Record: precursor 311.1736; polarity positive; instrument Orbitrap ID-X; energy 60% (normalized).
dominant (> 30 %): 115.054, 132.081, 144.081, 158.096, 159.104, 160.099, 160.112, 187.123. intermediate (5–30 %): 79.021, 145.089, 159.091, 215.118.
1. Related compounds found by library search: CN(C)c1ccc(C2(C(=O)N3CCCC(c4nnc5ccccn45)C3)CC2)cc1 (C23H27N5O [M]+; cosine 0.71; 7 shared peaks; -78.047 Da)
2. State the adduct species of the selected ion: [M]+
3. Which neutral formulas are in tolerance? C17H29NS2 (0.0 ppm), C17H21N5O (-1.5 ppm), C9H23ClFN9 (-2.4 ppm), C12H21F4N5 (+2.7 ppm), C16H25NO5 (+2.8 ppm); 9 CHNOPSFCl formulas within 5 ppm
4. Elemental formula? C17H21N5O
5. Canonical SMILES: CN(C)c1ccc(C2(C(=O)N3CC(n4cncn4)C3)CC2)cc1
